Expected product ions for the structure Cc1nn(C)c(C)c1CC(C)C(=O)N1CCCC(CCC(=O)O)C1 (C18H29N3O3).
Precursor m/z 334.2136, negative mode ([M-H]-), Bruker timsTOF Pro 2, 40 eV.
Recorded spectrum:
156.1032, 27 | 162.0798, 25 | 163.0874, 2 | 168.1392, 26 | 175.0874, 4 | 177.1029, 100 | 194.1264, 8 | 290.2233, 7 | 334.2115, 20
